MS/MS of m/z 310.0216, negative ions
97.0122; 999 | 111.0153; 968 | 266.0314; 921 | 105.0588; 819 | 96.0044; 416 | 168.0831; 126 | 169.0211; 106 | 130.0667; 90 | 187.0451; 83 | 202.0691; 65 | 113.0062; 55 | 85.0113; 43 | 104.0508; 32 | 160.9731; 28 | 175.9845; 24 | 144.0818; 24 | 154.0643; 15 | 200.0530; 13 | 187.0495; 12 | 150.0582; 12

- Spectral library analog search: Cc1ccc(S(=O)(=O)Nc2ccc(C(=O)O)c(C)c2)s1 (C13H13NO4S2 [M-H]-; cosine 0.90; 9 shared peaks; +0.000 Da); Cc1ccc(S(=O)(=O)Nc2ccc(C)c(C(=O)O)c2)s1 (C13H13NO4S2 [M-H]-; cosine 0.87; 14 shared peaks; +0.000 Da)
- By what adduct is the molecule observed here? [M-H]-
- If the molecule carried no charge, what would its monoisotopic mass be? 311.0286
- Which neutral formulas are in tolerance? C13H13NO4S2 (+0.9 ppm), C15H15Cl2NS (-4.3 ppm), C12H8F2N3O3P (+5.6 ppm), C11H16ClFNO2PS (-7.4 ppm), C6H13F3N3O4PS (-8.9 ppm); 66 CHNOPSFCl formulas within 10 ppm
- Provide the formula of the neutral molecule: C13H13NO4S2
- Determine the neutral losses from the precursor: CO2 (carbon dioxide) to 266.0314
- Assigned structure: c1(C(=O)O)cc(C)ccc1NS(=O)(=O)c1ccc(C)s1
- Instrument: Bruker timsTOF Pro 2
- CE: 40 eV
- CCS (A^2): 167.0
